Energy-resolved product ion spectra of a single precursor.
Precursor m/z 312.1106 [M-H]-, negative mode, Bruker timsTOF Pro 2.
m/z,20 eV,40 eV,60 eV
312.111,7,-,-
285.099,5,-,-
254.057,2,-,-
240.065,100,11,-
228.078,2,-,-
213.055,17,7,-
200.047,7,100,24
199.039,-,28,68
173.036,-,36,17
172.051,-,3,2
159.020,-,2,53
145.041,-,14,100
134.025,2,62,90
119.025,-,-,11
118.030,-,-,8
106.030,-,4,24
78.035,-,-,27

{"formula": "C15H15N5O3", "smiles": "CNC(=O)COc1ccc(NC(=O)c2ccn(CC#N)n2)cc1"}
